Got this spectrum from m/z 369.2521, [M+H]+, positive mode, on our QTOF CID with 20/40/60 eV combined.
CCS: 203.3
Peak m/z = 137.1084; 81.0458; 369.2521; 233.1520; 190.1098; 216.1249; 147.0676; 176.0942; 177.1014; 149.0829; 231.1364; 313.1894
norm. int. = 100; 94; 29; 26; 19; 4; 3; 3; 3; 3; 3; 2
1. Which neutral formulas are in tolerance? C19H28N8 (+3.1 ppm), C18H35F3N2S (-6.7 ppm), C20H33FN2O3 (-7.3 ppm); 29 CHNOPSFCl formulas within 10 ppm
2. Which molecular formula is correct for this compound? C19H28N8
3. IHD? 10
4. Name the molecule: 1-[(1-tert-butyl-1H-pyrazol-4-yl)methyl]-4-{1,6-dimethyl-1H-pyrazolo[3,4-d]pyrimidin-4-yl}piperazine
5. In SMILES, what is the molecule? CC(C)(C)n1cc(CN2CCN(c3nc(C)nc4c3cnn4C)CC2)cn1
